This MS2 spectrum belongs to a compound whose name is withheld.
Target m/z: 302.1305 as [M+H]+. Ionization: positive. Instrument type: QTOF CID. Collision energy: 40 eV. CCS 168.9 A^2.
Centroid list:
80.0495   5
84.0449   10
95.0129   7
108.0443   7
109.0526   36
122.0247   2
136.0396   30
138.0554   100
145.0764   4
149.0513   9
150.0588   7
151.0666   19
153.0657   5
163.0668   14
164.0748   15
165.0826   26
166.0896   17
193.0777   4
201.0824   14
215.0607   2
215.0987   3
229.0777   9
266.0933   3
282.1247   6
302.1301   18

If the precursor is [M+H]+, then M = 302.1305 - 1.0073 = 301.1232 Da.
Accurate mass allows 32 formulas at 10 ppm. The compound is C16H16FN3O2 (+1.9 ppm, 10 rings plus double bonds).
Proposed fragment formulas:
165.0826 C9H10FN2+, loss of C7H7NO2
151.0666 C8H8FN2+, loss of C8H9NO2
138.0554 C7H8NO2+, loss of C9H9FN2
136.0396 C7H6NO2+, loss of C9H11FN2
109.0526 C6H7NO+, loss of C10H10FN2O
Which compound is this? 5-(7-fluoro-4-methyl-1,2,3,4-tetrahydroquinoxaline-1-carbonyl)-1-methyl-1,2-dihydropyridin-2-one, C16H16FN3O2, SMILES CN1CCN(C(=O)c2ccc(=O)n(C)c2)c2cc(F)ccc21.
